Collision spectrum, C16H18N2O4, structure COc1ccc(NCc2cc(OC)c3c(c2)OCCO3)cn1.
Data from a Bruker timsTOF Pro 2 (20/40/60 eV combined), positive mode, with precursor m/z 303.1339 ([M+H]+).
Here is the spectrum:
77.040 | 6 "C6H5+"
109.041 | 4 "C5H5N2O+"
120.022 | 4 "C7H4O2+"
153.056 | 6 "C8H9O3+"
161.063 | 3 "C10H9O2+"
165.056 | 5 "C9H9O3+"
179.071 | 77 "C10H11O3+"
303.135 | 100 "C16H19N2O4+"
